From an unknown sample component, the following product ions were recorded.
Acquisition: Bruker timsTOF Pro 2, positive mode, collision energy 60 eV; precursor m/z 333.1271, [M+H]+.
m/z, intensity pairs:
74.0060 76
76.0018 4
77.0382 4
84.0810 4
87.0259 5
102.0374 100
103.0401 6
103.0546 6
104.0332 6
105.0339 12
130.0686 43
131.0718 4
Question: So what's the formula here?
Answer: C17H20N2O3S
Question: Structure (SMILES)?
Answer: Cc1nc(C(=O)OCCN2CCSCC2)c(-c2ccccc2)o1
